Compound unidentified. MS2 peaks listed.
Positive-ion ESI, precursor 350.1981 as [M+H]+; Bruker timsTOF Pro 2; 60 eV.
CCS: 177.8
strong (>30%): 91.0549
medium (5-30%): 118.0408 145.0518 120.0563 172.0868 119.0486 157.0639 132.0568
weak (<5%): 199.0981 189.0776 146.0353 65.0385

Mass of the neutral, [M+H]+ basis: 350.1981 - 1.0073 = 349.1908 Da
Elemental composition C20H23N5O (+1.6 ppm, RDBE 12), picked from 30 formulas within 10 ppm.
MS2 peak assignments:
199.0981 C11H11N4+, loss of C9H13NO
189.0776 C9H9N4O+, loss of C11H15N
146.0353 C7H4N3O+, loss of C13H20N2
145.0518 C7H5N4+, loss of C13H19NO
120.0563 C6H6N3+, loss of C14H18N2O
118.0408 C6H4N3+, loss of C14H20N2O
91.0549 C7H7+, loss of C13H17N5O; benzyl/tropylium
Hence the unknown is CC1(C)CN(C(=O)c2nccn3ccnc23)CCN1Cc1ccccc1, corresponding to C20H23N5O.
